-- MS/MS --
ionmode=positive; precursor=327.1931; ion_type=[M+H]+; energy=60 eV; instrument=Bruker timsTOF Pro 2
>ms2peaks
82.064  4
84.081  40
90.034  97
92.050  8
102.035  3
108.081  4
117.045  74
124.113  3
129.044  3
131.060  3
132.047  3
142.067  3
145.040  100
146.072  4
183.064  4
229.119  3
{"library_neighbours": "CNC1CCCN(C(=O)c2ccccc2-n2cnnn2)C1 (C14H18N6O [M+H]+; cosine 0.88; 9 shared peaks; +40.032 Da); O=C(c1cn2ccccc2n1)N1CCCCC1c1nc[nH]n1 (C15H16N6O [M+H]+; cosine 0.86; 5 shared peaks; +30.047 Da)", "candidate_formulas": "C17H22N6O (+1.0 ppm), C13H28ClFN4O2 (-8.2 ppm), C17H27FN2OS (+9.2 ppm); 32 CHNOPSFCl formulas within 10 ppm", "formula": "C17H22N6O", "diagnostic_ions": "84.081 = tetrahydropyridinium (piperidine type)", "smiles": "c1nnnn1-c1ccccc1C(=O)N1CCCC(N2CCCC2)C1"}
